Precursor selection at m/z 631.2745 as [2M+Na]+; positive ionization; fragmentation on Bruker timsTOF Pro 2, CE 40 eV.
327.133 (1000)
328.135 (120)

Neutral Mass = 304.1423
Formula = C16H20N2O4
